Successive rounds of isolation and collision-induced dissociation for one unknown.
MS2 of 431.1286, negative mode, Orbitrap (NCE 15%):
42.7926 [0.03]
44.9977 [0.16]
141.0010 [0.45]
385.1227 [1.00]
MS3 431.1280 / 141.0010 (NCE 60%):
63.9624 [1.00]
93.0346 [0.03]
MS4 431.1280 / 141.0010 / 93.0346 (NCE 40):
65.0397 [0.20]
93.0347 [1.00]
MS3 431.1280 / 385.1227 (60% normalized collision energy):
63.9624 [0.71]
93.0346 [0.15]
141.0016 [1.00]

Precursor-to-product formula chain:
C21H23N2O6S-, minus C15H18N2O4 gives C6H5O2S-, minus OS gives C6H5O-
C21H23N2O6S-, minus CH2O2 gives C20H21N2O4S-
1. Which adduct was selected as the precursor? [M+HCOO]-
2. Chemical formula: C20H22N2O4S
3. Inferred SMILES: CN(C)C(=O)c1cccc(C(=O)NC2CC(S(=O)(=O)c3ccccc3)C2)c1
